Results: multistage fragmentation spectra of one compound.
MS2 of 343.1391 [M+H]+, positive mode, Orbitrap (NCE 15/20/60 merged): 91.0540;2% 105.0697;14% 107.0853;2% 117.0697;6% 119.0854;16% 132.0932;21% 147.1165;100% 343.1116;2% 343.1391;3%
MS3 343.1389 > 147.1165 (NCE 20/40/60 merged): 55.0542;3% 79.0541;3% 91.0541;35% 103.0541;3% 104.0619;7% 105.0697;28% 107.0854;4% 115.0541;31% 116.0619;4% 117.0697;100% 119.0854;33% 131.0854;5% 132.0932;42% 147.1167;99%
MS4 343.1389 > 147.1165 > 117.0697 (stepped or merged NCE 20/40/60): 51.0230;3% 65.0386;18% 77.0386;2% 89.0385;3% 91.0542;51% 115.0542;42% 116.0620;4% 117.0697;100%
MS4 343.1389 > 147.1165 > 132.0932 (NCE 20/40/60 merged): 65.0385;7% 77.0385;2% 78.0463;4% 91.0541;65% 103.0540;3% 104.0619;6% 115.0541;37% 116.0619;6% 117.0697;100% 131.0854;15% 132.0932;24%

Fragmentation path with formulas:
C18H20FN4S+ -(C7H5FN4S)-> C11H15+ -(C2H6)-> C9H9+
C18H20FN4S+ -(C7H5FN4S)-> C11H15+ -(CH3)-> C10H12+
1. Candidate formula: C18H19FN4S
2. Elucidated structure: CC(C)(C)c1ccc(CSc2nnnn2-c2ccccc2F)cc1
